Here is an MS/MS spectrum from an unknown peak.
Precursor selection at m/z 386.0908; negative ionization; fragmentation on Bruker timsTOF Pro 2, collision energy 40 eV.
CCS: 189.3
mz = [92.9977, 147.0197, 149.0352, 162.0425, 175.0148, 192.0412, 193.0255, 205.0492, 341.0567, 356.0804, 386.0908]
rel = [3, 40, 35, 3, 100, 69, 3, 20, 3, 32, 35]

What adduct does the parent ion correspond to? [M-H]-
Computed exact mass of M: 387.0986
What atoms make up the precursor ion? C19H17ClN3O4-
Main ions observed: 356.0804 C18H15ClN3O3-; 192.0412 C8H6N3O3-; 175.0148 C8H3N2O3-; 149.0352 C7H5N2O2-; 147.0197 C7H3N2O2-
Fragment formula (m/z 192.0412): C8H6N3O3-
Determine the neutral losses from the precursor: CH2O (formaldehyde) to 356.0804
Elemental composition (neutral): C19H18ClN3O4
Determine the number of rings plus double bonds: 12
Which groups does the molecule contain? amide, alcohol, benzene ring, pyrrolidine, furan, pyrimidine, aryl chloride
Give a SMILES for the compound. Cc1oc2nc[nH]c(=O)c2c1C(=O)N1CC(CO)C(c2ccc(Cl)cc2)C1
